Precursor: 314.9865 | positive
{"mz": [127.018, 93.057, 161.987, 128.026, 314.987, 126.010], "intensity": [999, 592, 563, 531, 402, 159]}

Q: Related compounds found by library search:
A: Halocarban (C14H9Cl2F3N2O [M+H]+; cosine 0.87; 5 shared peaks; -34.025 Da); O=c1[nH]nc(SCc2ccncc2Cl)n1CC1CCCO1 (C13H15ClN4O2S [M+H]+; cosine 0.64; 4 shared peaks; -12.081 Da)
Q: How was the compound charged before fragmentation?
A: [M+H]+
Q: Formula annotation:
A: C13H9Cl3N2O
Q: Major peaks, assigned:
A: 161.987 C6H6Cl2N+, 128.026 C6H7ClN+, 126.010 C6H5ClN+, 93.057 C6H7N+
Q: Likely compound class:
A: Benzene and substituted derivatives / Halobenzenes
Q: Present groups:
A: urea, benzene ring, aryl chloride
Q: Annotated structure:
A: O=C(Nc1ccc(Cl)cc1)Nc1ccc(Cl)c(Cl)c1
Q: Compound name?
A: Triclocarban
Q: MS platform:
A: Orbitrap ID-X
Q: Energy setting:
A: NCE 20/30/60 merged
